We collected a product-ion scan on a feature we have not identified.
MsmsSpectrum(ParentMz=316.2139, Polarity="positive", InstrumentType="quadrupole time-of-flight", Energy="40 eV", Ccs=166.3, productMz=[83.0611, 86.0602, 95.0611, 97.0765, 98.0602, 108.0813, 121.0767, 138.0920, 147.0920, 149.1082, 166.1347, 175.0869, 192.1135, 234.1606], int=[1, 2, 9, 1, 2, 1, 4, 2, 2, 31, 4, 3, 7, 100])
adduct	[M+H]+
precursor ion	C17H26N5O+
fragments	234.1606 C13H20N3O+, 192.1135 C10H14N3O+, 166.1347 C9H16N3+, 149.1082 C9H13N2+, 121.0767 C7H9N2+, 95.0611 C5H7N2+
formula	C17H25N5O
rdbe	8
smiles	Cc1cc(C2CCCN(C(=O)CCCn3ccnc3C)C2)n[nH]1
